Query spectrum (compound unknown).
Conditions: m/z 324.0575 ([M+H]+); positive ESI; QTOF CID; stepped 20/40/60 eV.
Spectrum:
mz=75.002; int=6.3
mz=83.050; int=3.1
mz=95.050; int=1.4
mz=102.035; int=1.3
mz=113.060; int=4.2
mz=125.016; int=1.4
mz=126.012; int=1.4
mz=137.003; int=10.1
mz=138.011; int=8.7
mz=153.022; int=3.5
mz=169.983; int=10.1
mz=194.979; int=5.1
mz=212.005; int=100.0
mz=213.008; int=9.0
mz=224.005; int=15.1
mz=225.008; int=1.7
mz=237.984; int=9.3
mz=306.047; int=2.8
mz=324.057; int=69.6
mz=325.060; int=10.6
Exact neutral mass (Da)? 323.0495. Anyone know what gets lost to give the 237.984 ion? C5H10O. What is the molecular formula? C14H14ClN3O2S. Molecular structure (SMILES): c1(Cl)ccccc1-c1nnc(NC(=O)C2COC(C)C2)s1.
